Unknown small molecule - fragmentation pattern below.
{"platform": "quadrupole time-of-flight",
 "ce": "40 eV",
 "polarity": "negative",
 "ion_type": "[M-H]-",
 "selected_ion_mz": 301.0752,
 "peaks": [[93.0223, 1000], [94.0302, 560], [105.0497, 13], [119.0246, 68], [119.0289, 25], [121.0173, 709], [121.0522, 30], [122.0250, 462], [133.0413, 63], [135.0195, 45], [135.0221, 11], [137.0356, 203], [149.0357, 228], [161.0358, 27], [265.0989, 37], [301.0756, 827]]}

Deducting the [M-H]- adduct from the precursor gives 301.0752 + 1.0073 = 302.0825 Da.
At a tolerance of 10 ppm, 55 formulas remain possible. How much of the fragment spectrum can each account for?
C16H15ClN2O2 +0.9 ppm, 100%
C9H15ClN8S -1.4 ppm, 100%
C13H16ClFN2O3 -2.9 ppm, 100%
Fragments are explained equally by C16H15ClN2O2 and C9H15ClN8S; identified formula C16H15ClN2O2 (+0.9 ppm, RDBE 10).
With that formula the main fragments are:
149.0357 C7H5N2O2-, loss of C9H9Cl
137.0356 C6H5N2O2-, loss of C10H9Cl
135.0195 C6H3N2O2-, loss of C10H11Cl
133.0413 C7H5N2O-, loss of C9H9ClO
122.0250 C6H4NO2-, loss of C10H10ClN
119.0246 C6H3N2O-, loss of C10H11ClO
94.0302 C5H4NO-, loss of C11H10ClNO
Substructures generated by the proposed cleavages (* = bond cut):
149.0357 *CN(*)C(=O)c1ccc(O)nc1
137.0356 *N(*)C(=O)c1ccc(O)nc1
135.0195 *N(*)C(=O)c1ccc(O)nc1
122.0250 *C(=O)c1ccc(O)nc1
The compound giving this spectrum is 5-[2-(4-chlorophenyl)pyrrolidine-1-carbonyl]pyridin-2-ol, C16H15ClN2O2, SMILES c1cc(C(=O)N2CCCC2c2ccc(Cl)cc2)cnc1O.
